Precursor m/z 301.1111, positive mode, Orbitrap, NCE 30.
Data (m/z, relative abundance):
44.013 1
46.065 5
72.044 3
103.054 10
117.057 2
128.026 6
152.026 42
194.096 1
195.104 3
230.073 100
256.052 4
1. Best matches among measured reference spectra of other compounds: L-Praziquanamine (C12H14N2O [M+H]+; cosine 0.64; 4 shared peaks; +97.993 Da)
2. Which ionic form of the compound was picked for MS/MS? [M+H]+
3. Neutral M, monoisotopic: 300.1029
4. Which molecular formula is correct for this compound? C17H17ClN2O
5. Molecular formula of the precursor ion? C17H18ClN2O+
6. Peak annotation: 256.052 C15H11ClNO+, 230.073 C14H13ClN+, 195.104 C14H13N+, 152.026 C8H7ClN+, 128.026 C6H7ClN+, 103.054 C8H7+, 46.065 C2H8N+
7. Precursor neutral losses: C2H7N (dimethylamine or ethylamine) to 256.052
8. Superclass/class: Organoheterocyclic compounds / Benzoxazines
9. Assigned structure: CCN=C1Nc2ccc(Cl)cc2C(C)(c2ccccc2)O1
